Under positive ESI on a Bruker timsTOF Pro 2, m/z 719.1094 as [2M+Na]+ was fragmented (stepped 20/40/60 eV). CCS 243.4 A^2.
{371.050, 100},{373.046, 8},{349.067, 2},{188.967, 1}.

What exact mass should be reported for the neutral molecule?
348.0602
Formula:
C16H16N2O3S2
What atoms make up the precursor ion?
C32H32N4NaO6S4+
Best-matching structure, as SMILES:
c1(S(C)(=O)=O)cc(-c2nc(Cc3cc(C)ccc3C)no2)cs1
